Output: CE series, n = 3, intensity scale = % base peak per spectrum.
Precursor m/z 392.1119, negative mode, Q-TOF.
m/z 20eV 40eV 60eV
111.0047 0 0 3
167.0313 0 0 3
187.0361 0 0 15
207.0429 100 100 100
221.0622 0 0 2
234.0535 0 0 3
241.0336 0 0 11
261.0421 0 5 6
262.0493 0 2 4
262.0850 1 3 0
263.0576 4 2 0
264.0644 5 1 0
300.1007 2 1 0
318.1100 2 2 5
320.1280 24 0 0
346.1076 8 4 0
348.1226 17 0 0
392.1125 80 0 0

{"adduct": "[M-H]-", "formula": "C20H18F3NO4", "smiles": "O=C(O)CN(C(=O)c1ccc(-c2cc(F)c(F)c(F)c2)cc1)C1CCOCC1"}
